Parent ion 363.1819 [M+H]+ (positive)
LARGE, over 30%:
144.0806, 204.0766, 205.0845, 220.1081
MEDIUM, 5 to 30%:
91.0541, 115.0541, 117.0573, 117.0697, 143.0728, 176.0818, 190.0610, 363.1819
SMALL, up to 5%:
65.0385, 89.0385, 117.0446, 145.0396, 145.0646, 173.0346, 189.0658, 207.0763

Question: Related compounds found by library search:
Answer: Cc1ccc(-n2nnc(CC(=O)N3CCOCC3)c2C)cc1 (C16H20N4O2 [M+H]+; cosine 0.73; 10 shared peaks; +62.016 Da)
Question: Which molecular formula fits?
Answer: C21H22N4O2
Question: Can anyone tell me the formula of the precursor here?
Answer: C21H23N4O2+
Question: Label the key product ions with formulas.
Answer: 220.1081 C11H14N3O2+; 205.0845 C10H11N3O2+; 204.0766 C10H10N3O2+; 144.0806 C10H10N+; 115.0541 C9H7+
Question: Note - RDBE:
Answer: 13
Question: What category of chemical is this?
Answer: Organoheterocyclic compounds > Indoles and derivatives > Indoles
Question: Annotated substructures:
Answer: amide, benzene ring, pyridine, indole
Question: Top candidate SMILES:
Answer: Cc1noc2nc(C(C)C)cc(C(=O)NCCc3c[nH]c4ccccc34)c12
Question: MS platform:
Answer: Orbitrap ID-X, MSn scans merged into one pseudo-MS2
Question: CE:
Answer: merged NCE 20/30/40/60
